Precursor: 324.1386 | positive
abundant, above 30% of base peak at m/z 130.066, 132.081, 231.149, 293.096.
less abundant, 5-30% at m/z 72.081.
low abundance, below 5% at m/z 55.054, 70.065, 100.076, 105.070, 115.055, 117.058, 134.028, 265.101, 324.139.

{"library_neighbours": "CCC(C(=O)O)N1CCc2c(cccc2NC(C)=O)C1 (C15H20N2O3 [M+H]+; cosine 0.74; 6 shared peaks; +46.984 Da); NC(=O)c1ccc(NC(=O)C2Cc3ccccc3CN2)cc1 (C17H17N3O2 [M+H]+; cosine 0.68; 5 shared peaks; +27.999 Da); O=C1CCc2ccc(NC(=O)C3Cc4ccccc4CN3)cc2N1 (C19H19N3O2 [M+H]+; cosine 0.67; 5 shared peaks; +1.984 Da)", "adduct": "[M+H]+", "neutral_mass": "323.1304", "candidate_formulas": "C14H26ClNO3S (-2.7 ppm), C11H20F2N5O2P (-2.9 ppm), C15H21N3O3S (+3.0 ppm), C7H17F4N7O3 (-4.9 ppm); 21 CHNOPSFCl formulas within 5 ppm", "formula": "C15H21N3O3S", "fragments": "293.096 C14H17N2O3S+; 231.149 C14H19N2O+; 132.081 C9H10N+; 130.066 C9H8N+; 100.076 C5H10NO+; 72.081 C4H10N+; 55.054 C4H7+", "neutral_losses": "CH5N (methylamine) to 293.096", "smiles": "CNS(=O)(=O)N1Cc2ccccc2CC1C(=O)N1CCCC1", "instrument": "Orbitrap ID-X", "collision_energy": "stepped or merged NCE 15/20/60"}
